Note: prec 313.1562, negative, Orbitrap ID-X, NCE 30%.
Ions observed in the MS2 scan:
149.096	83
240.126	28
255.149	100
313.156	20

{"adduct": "[M-H]-", "neutral_mass": "314.1630", "candidate_formulas": "C18H22N2O3 (+1.4 ppm), C15H23FN2O4 (-2.3 ppm), C16H27O4P (-3.9 ppm); 19 CHNOPSFCl formulas within 5 ppm", "formula": "C18H22N2O3", "precursor_ion": "C18H21N2O3-", "fragments": "255.149 C16H19N2O-; 240.126 C15H16N2O-; 149.096 C10H13O-", "rdbe": "9", "groups": "amide; methoxy; benzene ring; pyridine", "smiles": "COc1ccc(NC(=O)COc2ccc(C(C)(C)C)cc2)cn1", "name": "2-(4-tert-butylphenoxy)-N-(6-methoxypyridin-3-yl)acetamide"}
